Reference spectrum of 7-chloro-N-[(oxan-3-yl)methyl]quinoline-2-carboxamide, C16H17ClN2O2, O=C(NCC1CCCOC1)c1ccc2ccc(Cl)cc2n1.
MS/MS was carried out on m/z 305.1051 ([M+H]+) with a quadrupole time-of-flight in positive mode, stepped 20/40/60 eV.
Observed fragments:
High (above 30% of base peak) at m/z 162.0112, 305.1059.
Mid (5-30%) at m/z 127.0422, 190.0073, 219.0326.
Low (below 5%) at m/z 81.0703, 126.0343, 180.0216, 189.0223, 203.0378, 207.0326, 287.0949.
CCS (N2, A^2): 172.0
